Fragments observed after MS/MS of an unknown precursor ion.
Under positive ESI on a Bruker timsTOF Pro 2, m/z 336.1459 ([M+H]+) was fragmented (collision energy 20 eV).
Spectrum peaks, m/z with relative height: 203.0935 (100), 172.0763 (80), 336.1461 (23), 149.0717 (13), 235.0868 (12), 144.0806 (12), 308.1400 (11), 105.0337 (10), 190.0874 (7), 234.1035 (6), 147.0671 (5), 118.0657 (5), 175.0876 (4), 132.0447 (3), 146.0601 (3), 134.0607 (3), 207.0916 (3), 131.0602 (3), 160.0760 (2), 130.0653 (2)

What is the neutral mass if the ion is [M+H]+? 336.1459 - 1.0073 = 335.1386 Da.
Elemental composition C18H17N5O2 (+1.2 ppm, RDBE 13), picked from 49 formulas within 10 ppm.
With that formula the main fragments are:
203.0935 C10H11N4O+, loss of C8H7NO
190.0874 C11H12NO2+, loss of C7H6N4
172.0763 C11H10NO+, loss of C7H8N4O
147.0671 C7H7N4+, loss of C11H11NO2
144.0806 C10H10N+, loss of C8H8N4O2
132.0447 C8H6NO+, loss of C10H12N4O
118.0657 C8H8N+, loss of C10H10N4O2
Fragment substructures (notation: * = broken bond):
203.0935 *CC(O)Cn1nnc(-c2ccccc2)n1
190.0874 *CC(O)COc1cccc2[nH]ccc12
172.0763 *CC(*)COc1cccc2[nH]ccc12
147.0671 *n1nnc(-c2ccccc2)n1
Solution: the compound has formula C18H17N5O2 and SMILES OC(COc1cccc2[nH]ccc12)Cn1nnc(-c2ccccc2)n1.
Note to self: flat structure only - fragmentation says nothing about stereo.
